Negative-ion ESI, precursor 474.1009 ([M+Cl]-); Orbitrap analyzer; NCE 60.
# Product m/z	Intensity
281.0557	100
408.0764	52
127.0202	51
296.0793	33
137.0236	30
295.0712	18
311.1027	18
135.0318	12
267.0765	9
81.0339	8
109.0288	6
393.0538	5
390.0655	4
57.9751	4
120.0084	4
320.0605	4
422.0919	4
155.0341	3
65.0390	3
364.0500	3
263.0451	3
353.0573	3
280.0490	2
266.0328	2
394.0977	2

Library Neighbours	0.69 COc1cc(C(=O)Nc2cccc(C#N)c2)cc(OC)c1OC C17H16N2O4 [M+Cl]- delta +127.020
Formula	C21H21N5O4S
Precursor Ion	C21H21ClN5O4S-
Fragments	422.0919 C20H16N5O4S-, 393.0538 C18H11N5O4S-
Smiles	CCc1nnc2sc(-c3ccc(NC(=O)c4cc(OC)c(OC)c(OC)c4)cc3)nn12
